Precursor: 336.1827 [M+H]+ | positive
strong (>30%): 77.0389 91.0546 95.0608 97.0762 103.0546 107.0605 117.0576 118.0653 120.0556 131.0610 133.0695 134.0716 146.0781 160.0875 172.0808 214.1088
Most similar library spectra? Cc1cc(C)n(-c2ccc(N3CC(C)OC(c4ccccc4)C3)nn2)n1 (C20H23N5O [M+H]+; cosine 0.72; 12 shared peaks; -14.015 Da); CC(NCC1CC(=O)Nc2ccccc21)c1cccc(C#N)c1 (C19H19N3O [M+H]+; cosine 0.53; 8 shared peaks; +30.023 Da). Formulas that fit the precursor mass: C19H21N5O (+2.4 ppm), C18H26ClN3O (-3.0 ppm), C14H21F4N5 (+6.3 ppm), C17H31Cl2NO (-8.5 ppm); 26 CHNOPSFCl formulas within 10 ppm. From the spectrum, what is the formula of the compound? C19H21N5O. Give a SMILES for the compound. Cc1cc(C)n(-c2ccc(N3CCOC(c4ccccc4)C3)nn2)n1. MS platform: Bruker timsTOF Pro 2. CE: 60 eV. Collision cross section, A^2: 187.1.
